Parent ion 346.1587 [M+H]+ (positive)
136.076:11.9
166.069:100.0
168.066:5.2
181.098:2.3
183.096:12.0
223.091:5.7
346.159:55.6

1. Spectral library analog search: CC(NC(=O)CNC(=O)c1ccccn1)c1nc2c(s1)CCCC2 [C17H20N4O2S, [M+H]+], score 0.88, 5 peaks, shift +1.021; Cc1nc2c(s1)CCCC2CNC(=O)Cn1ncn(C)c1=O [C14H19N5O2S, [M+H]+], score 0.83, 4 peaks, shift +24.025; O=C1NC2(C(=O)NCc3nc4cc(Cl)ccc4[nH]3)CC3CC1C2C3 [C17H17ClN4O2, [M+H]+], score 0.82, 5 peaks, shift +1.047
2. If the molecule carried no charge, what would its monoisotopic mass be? 345.1511
3. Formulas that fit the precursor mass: C12H22F3N3O5 (+0.8 ppm), C18H23N3O2S (+0.9 ppm), C9H24ClN7O5 (-3.8 ppm), C13H23F4N3OS (+4.7 ppm); 57 CHNOPSFCl formulas within 10 ppm
4. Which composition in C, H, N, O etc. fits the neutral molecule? C18H23N3O2S
5. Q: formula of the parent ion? C18H24N3O2S+
6. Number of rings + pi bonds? 9
7. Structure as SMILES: COc1ccccc1NCC(=O)NC(C)c1nc2c(s1)CCCC2
8. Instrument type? Bruker timsTOF Pro 2
9. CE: 20 eV
10. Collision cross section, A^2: 184.1
